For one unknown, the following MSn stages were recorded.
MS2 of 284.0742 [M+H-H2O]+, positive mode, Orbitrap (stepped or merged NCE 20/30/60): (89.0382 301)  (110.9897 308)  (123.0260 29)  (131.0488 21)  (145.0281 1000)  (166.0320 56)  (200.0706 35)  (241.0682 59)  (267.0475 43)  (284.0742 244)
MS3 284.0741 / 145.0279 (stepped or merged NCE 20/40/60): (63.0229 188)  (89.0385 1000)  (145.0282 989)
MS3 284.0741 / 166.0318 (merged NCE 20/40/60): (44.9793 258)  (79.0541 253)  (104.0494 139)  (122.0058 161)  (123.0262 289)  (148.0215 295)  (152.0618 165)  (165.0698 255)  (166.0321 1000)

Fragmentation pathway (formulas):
C16H14NO2S+, minus C7H9NS gives C9H5O2+
C16H14NO2S+, minus C8H6O gives C8H8NOS+
{"formula": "C16H15NO3S", "smiles": "CC(O)(CNC(=O)c1cc2ccccc2o1)c1cccs1"}
